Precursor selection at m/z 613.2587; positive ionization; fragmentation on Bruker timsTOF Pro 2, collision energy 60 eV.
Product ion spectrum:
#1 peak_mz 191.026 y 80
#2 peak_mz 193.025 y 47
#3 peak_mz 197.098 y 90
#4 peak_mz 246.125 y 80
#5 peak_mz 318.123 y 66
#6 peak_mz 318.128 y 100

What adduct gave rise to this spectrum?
[2M+Na]+
Molecular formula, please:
C14H21N3O2S
Which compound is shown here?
N-[2-(1,3-thiazol-2-yl)propyl]-1-oxa-7-azaspiro[3.5]nonane-7-carboxamide
Report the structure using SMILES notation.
CC(CNC(=O)N1CCC2(CCO2)CC1)c1nccs1
